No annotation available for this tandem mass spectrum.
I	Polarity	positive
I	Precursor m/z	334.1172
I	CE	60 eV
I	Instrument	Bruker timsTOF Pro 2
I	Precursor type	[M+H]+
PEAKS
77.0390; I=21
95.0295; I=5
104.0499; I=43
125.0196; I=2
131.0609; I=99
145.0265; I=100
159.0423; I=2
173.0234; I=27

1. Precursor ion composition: C17H15F3N3O+
2. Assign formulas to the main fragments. 145.0265 C7H4F3+; 131.0609 C8H7N2+; 104.0499 C7H6N+; 77.0390 C6H5+
3. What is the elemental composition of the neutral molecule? C17H14F3N3O
4. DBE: 11
5. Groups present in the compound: amide, benzene ring, imidazole, trifluoromethyl
6. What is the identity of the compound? N-[(1H-1,3-benzodiazol-2-yl)methyl]-N-methyl-4-(trifluoromethyl)benzamide
7. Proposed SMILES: c1ccc2[nH]c(CN(C)C(=O)c3ccc(C(F)(F)F)cc3)nc2c1
